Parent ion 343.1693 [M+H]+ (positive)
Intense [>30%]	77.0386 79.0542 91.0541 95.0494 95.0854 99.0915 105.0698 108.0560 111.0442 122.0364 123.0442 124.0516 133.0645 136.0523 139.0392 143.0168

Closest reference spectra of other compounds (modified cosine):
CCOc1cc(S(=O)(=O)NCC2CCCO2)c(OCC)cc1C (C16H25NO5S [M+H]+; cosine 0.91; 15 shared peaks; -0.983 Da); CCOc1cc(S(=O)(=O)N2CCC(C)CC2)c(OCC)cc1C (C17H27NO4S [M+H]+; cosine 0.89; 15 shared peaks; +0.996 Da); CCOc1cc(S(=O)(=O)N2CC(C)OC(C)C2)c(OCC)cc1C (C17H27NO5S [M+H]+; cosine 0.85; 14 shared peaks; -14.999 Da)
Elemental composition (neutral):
C16H26N2O4S
SMILES:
CCOc1cc(S(=O)(=O)N2CCN(C)CC2)c(OCC)cc1C
Compound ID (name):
1-(2,5-diethoxy-4-methylbenzenesulfonyl)-4-methylpiperazine
Which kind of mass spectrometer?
Bruker timsTOF Pro 2
Collision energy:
60 eV
CCS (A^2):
182.6
